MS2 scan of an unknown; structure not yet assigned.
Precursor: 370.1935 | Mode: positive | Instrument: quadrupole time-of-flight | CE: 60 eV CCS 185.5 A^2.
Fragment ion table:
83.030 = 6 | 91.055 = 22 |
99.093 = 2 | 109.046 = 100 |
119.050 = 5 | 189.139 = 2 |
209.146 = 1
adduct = [M+H]+
precursor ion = C21H25FN3O2+
formula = C21H24FN3O2
rdbe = 11
groups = tertiary amine, urea, benzene ring, aryl fluoride
smiles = O=C(NC1COc2ccccc21)N1CCCN(Cc2ccc(F)cc2)CC1
